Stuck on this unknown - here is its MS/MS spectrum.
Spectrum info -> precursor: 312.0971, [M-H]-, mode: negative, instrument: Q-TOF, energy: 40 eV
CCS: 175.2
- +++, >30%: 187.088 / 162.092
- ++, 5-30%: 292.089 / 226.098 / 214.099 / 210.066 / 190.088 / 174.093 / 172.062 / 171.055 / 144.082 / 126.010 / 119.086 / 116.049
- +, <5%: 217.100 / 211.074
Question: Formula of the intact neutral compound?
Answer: C14H14F3N3O2
Question: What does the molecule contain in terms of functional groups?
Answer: amide; benzene ring; trifluoromethyl
Question: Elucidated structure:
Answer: CC(C)c1ccc(C(=O)NCc2nc(C(F)(F)F)no2)cc1
